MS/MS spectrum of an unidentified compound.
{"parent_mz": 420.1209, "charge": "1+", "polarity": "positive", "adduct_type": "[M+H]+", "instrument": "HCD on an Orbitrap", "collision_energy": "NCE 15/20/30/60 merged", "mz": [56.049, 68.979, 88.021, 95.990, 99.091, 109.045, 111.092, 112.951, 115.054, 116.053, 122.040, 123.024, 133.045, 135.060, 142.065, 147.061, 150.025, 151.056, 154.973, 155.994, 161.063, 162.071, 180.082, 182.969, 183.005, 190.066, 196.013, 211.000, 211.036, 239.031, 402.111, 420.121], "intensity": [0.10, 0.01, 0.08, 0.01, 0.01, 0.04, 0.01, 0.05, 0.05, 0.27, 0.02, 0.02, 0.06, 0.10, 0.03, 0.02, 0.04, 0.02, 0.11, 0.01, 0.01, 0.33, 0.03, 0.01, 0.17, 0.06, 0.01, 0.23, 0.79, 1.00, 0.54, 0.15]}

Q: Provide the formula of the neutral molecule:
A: C20H22FN3O2S2
Q: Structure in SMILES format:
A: CCN(CC)c1nc2sc(C(=O)N3CCC(O)(c4ccc(F)cc4)C3)cc2s1
